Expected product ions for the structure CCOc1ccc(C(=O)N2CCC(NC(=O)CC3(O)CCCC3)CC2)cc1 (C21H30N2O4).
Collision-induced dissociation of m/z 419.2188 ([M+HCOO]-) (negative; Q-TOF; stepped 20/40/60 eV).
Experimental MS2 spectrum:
MEDIUM, 5-30% | 164.0721 [C9H10NO2-], 112.0768 [C6H10NO-]
LARGE, >30% | 289.1556 [C16H21N2O3-], 373.2125 [C21H29N2O4-]
Collision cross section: 212.8
